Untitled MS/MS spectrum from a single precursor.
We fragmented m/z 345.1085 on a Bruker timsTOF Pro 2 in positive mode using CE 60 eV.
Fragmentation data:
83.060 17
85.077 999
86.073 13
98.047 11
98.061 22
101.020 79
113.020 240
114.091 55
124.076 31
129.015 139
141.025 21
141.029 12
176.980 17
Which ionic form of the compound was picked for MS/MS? [M+H]+
What's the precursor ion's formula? C15H19F2N2O3S+
Which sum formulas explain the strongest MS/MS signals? 124.076 C7H10NO+, 114.091 C6H12NO+, 113.020 C6H3F2+, 85.077 C4H9N2+
Interpret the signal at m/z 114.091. C6H12NO+
Molecular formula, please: C15H18F2N2O3S
Detected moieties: amide, sulfonamide, benzene ring, piperazine, aryl fluoride
Structure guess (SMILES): C=CCCC(=O)N1CCN(S(=O)(=O)c2ccc(F)cc2F)CC1
